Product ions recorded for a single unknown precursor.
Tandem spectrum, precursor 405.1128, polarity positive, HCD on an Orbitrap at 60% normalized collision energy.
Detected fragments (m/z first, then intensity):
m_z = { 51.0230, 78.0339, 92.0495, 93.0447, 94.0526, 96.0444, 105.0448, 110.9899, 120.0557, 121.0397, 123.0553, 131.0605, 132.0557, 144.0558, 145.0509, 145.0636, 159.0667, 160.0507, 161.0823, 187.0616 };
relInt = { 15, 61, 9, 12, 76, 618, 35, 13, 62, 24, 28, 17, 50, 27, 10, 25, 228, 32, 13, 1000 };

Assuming [M+H]+, what neutral mass results? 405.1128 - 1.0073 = 404.1055 Da.
The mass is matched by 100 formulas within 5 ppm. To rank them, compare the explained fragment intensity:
C20H16N6O2S -0.1 ppm, 100%
C11H18FN10O2PS -0.3 ppm, 100%
C12H20N8O4S2 +1.6 ppm, 100%
Both C20H16N6O2S and C12H20N8O4S2 annotate the same product ions, yet the formula is C20H16N6O2S (-0.1 ppm, RDBE 16).
Breaking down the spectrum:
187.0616 C9H7N4O+, loss of C11H10N2OS
159.0667 C8H7N4+, loss of C12H10N2O2S
105.0448 C6H5N2+, loss of C14H12N4O2S
78.0339 C5H4N+, loss of C15H13N5O2S
Putative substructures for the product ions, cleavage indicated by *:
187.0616 *C(=O)c1cnn(-c2ccccn2)c1N
159.0667 *c1cnn(-c2ccccn2)c1N
105.0448 *Nc1cccc(N*)c1
78.0339 *c1ccccn1
Best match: Nc1c(C(=O)Nc2cccc(NC(=O)c3cccs3)c2)cnn1-c1ccccn1 [C20H16N6O2S]
Closely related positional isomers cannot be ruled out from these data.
